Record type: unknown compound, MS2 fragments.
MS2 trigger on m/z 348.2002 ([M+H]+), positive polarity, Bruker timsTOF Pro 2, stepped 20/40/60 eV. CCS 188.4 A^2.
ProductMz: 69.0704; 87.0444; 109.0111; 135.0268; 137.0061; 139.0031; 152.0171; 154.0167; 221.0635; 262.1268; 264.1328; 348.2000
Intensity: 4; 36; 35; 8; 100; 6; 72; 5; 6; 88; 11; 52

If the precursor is [M+H]+, then M = 348.2002 - 1.0073 = 347.1929 Da.
Entry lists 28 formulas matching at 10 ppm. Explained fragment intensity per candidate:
C20H29NO2S +2.9 ppm, 94%
C12H25N7O5 +3.5 ppm, 38%
C10H27F2N7O2S +4.1 ppm, 38%
C13H26FN7OS +7.4 ppm, 83%
C11H28F2N5O3P +9.0 ppm, 35%
The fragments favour C20H29NO2S (+2.9 ppm; RDBE 7).
Which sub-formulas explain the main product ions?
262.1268 C15H20NOS+, loss of C5H10O
221.0635 C12H13O2S+, loss of C8H17N
152.0171 C7H6NOS+, loss of C13H24O
137.0061 C7H5OS+, loss of C13H25NO
135.0268 C8H7S+, loss of C12H23NO2
109.0111 C6H5S+, loss of C14H25NO2
69.0704 C5H9+, loss of C15H21NO2S
Which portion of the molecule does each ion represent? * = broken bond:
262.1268 *Sc1ccccc1C(=O)NC1CCCCCCC1
221.0635 *C(=O)c1ccccc1SCC1CCCO1
152.0171 *NC(=O)c1ccccc1S*
137.0061 *Sc1ccccc1C(*)=O
In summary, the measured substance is O=C(NC1CCCCCCC1)c1ccccc1SCC1CCCO1, of composition C20H29NO2S.
